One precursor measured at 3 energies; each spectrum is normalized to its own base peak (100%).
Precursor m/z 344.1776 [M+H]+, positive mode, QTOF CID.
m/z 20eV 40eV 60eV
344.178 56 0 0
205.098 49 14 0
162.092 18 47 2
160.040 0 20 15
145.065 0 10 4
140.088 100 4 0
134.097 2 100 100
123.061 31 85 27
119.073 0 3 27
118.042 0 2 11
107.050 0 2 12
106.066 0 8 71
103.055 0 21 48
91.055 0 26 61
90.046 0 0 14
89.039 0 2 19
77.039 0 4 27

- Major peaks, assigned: 205.098 C11H13N2O2+, 160.040 C9H6NO2+, 140.088 C8H11FN+, 123.061 C8H8F+, 119.073 C8H9N+, 103.055 C8H7+, 91.055 C7H7+, 89.039 C7H5+
- Molecular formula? C19H22FN3O2
- Compound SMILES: CCNC(=O)c1ccc(CNC(=O)NCCc2cccc(F)c2)cc1
